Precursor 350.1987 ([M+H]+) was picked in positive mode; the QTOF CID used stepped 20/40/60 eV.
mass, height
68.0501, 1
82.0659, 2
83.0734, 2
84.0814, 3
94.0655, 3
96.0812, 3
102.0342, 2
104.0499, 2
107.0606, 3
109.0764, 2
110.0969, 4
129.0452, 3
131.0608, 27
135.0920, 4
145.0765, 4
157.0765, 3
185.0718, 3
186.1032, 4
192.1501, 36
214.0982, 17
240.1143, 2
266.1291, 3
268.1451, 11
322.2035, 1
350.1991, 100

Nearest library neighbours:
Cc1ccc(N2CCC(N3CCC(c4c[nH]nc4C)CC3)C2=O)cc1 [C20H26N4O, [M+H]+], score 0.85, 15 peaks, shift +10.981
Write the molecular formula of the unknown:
C20H23N5O
Which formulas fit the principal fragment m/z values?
268.1451 C16H18N3O+, 214.0982 C12H12N3O+, 192.1501 C11H18N3+, 145.0765 C9H9N2+, 131.0608 C8H7N2+
Characteristic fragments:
84.0814 = tetrahydropyridinium (piperidine type)
Translate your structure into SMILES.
n1[nH]cc(C2CCN(C3CCN(c4ccc(C#N)cc4)C3=O)CC2)c1C
